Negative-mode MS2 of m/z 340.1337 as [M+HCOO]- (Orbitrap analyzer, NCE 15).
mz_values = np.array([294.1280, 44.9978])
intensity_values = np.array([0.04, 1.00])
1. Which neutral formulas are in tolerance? C14H21N3O2S (+0.2 ppm), C12H15F2N7 (-0.7 ppm), C22H17N (-2.0 ppm); 10 CHNOPSFCl formulas within 5 ppm
2. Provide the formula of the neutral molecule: C14H21N3O2S
3. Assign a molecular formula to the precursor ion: C15H22N3O4S-
4. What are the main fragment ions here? 294.1280 C14H20N3O2S-
5. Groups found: amide, piperidine
6. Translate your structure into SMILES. CCCNC(=O)C1CCCN(C(=O)c2csnc2C)C1
